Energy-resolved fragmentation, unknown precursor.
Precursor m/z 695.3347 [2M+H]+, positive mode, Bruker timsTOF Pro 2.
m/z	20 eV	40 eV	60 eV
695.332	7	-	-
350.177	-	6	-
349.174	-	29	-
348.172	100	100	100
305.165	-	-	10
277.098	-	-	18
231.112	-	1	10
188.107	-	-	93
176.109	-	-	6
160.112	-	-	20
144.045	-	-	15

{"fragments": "348.172 C21H22N3O2+, 277.098 C17H13N2O2+, 188.107 C12H14NO+, 160.112 C11H14N+, 144.045 C9H6NO+", "formula": "C21H21N3O2", "smiles": "O=C(NCc1ccc(C(=O)N2CCCC2)cc1)c1c[nH]c2ccccc12"}
